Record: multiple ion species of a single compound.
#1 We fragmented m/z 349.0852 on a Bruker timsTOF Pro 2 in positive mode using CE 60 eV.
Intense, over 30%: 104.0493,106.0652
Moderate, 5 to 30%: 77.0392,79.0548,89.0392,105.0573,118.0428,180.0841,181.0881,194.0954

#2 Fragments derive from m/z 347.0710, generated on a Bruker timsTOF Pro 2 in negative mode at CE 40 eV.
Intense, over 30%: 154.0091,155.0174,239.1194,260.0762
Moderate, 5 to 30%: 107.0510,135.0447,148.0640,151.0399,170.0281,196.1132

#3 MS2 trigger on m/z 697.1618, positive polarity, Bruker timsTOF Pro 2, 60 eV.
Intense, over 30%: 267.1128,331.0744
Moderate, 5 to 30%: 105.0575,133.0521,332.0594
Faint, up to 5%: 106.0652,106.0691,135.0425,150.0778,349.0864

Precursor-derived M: 348.0779 from 349.0852 as [M+H]+; 348.0783 from 347.0710 as [M-H]-; 348.0773 from 697.1618 as [2M+H]+.
formula	C16H16N2O5S
fragments	from the [M+H]+ precursor, 106.0652 C7H8N+, 105.0573 C7H7N+, 104.0493 C7H6N+, 89.0392 C7H5+, 77.0392 C6H5+
smiles	Cc1cc(C(N)=O)ccc1NS(=O)(=O)c1ccc(C(=O)O)c(C)c1
